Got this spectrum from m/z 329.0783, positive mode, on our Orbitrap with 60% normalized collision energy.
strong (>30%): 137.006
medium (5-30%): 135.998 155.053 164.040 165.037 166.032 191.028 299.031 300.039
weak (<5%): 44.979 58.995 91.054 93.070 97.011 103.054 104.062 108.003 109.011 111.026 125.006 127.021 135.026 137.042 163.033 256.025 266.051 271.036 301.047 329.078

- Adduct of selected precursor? [M+H]+
- Neutral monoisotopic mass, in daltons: 328.0704
- Top-ranked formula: C17H16N2OS2
- Compute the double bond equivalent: 11
- Which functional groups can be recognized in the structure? amide, thioether, benzene ring, thiazole
- What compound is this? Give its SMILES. CCSc1cccc(C(=O)Nc2ccc3nc(C)sc3c2)c1
